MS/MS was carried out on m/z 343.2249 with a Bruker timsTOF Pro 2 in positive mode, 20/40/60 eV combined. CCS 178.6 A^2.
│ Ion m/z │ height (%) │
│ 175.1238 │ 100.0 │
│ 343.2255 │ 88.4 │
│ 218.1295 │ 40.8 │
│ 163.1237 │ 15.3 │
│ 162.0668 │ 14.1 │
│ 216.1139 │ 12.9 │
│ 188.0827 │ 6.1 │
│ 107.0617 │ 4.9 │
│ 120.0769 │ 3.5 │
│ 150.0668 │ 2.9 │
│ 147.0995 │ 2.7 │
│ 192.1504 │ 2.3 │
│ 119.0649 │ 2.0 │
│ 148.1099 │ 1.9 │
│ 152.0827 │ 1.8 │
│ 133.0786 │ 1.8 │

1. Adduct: [M+H]+
2. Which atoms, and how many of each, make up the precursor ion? C18H27N6O+
3. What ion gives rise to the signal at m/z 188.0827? C10H10N3O+
4. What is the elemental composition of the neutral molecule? C18H26N6O
5. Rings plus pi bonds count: 9
6. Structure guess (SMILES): Cn1cc(CCNC(=O)NCc2ccc(N3CCCCC3)nc2)cn1
